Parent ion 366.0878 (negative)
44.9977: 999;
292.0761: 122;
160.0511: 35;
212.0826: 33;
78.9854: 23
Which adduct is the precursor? [M+HCOO]-. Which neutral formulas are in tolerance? C13H15N5O3S (+0.1 ppm), C9H18ClF2N3O5 (-2.2 ppm), C11H22Cl2FNO4 (-4.3 ppm); 35 CHNOPSFCl formulas within 5 ppm. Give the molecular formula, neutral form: C13H15N5O3S. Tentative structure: CS(=O)(=O)C1CCN(C(=O)c2ccccc2-n2cnnn2)C1. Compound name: 1-[2-(3-methanesulfonylpyrrolidine-1-carbonyl)phenyl]-1H-1,2,3,4-tetrazole. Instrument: Orbitrap ID-X. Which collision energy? 20% (normalized).
